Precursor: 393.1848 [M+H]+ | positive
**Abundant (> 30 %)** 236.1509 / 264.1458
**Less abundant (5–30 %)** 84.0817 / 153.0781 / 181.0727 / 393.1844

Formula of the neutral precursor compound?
C18H22F2N6O2
Q: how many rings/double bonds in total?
10
Can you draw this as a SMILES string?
Cc1c(C(=O)N(C)CC(=O)Nc2cc(F)cc(F)c2)nnn1C1CCNCC1
Instrument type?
Bruker timsTOF Pro 2
Which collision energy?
20 eV
Collision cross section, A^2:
200.8
